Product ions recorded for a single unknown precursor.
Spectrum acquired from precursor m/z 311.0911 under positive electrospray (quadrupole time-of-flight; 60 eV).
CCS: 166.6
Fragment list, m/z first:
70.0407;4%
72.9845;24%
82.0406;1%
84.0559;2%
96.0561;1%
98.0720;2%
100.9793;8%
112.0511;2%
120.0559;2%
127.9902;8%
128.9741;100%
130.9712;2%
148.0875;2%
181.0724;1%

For [M+H]+ the neutral molecule weighs 311.0911 - 1.0073 = 310.0838.
Elemental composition C13H15ClN4O3 (+1.8 ppm, RDBE 8), picked from 63 formulas within 10 ppm.
Subformula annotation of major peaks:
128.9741 C5H2ClO2+, loss of C8H14N4O
127.9902 C5H3ClNO+, loss of C8H13N3O2
100.9793 C4H2ClO+, loss of C9H14N4O2
72.9845 C3H2Cl+, loss of C10H14N4O3
70.0407 C2H4N3+, loss of C11H12ClNO3
Assigned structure CCn1cnnc1C1CN(C(=O)c2ccc(Cl)o2)CCO1; molecular formula C13H15ClN4O3.
